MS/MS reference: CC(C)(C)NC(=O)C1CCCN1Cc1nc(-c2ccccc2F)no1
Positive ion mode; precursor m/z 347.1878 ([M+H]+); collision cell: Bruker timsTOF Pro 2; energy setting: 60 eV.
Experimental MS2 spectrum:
mz,intensity
70.0654,100
82.0652,17
86.0966,4
97.0768,6
98.0606,6
127.0873,8
149.0515,22
162.0723,16
